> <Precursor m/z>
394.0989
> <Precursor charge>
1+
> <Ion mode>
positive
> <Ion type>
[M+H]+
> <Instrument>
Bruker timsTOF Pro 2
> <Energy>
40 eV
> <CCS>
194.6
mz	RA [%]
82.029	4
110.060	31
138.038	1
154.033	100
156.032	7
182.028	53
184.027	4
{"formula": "C18H20ClN3O3S", "groups": "amide, aniline nitrogen, benzene ring, morpholine, thiazole, aryl chloride", "smiles": "O=C(Nc1cc(Cl)ccc1N1CCOCC1)c1cnc(C2CCCO2)s1"}
